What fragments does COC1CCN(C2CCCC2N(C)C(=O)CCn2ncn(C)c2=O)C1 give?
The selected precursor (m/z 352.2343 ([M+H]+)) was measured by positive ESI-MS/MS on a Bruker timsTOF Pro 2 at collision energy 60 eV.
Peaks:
- TALL [over 30%]: 86.0605 [C4H8NO+],98.0969 [C6H12N+],152.1080 [C9H14NO+]
